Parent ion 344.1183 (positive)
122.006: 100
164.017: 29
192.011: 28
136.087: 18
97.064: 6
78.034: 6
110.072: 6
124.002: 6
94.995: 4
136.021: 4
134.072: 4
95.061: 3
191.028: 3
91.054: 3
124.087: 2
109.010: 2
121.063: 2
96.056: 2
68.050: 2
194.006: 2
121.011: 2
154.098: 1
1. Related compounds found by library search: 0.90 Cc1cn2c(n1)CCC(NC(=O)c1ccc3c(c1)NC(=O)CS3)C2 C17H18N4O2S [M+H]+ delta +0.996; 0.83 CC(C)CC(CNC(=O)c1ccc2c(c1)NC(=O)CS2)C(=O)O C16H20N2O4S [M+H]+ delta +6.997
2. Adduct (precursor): [M+H]+
3. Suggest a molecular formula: C16H17N5O2S
4. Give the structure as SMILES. Cc1nnc2n1CC(NC(=O)c1ccc3c(c1)NC(=O)CS3)CC2
5. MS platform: Bruker timsTOF Pro 2
6. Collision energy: 60 eV
7. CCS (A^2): 187.7
